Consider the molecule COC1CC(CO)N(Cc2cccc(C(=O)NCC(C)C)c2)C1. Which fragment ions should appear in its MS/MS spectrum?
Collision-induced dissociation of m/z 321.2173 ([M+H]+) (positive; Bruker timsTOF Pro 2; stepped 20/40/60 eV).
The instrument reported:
321.218[100] 119.050[64] 91.055[32] 303.207[14] 190.123[9] 289.192[4] 134.061[4] 248.129[3] 271.181[2]
